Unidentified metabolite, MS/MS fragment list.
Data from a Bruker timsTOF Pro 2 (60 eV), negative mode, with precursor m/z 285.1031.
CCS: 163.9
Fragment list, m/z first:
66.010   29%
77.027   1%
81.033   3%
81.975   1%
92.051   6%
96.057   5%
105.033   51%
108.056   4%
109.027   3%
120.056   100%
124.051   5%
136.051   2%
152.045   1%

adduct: [M-H]-
neutral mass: 286.1100
fragments: 96.057 C4H6N3-; 92.051 C6H6N-; 66.010 C2N3-
formula: C11H18N4O3S
rdbe: 5
smiles: CCc1nnc(S(=O)(=O)CC(=O)N2CCCCC2)[nH]1
name: 2-[(5-ethyl-4H-1,2,4-triazol-3-yl)sulfonyl]-1-(piperidin-1-yl)ethan-1-one
